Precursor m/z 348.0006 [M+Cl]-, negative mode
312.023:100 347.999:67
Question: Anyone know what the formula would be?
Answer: C13H16BrNO3
Question: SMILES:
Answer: O=C(NCC1(O)CCOCC1)c1cccc(Br)c1
Question: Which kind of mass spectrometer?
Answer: Orbitrap ID-X
Question: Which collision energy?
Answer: NCE 20
